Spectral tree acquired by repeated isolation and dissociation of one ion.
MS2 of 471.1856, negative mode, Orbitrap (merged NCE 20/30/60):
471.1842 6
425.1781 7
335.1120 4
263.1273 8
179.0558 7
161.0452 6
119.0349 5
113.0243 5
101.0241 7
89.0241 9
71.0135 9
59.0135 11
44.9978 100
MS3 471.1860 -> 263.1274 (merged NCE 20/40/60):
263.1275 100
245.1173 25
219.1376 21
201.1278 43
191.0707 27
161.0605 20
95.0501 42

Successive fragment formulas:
C22H31O11- -(C7H12O7)-> C15H19O4-
- State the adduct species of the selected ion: [M+HCOO]-
- Which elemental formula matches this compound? C21H30O9
- Putative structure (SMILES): C=C1C(=O)OC2C1CCC(C)(O)C1CC(OC3OC(CO)C(O)C(O)C3O)C(=C)C21
- What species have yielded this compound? Ixeris repens, Taraxacum platycarpum, Taraxacum officinale and others
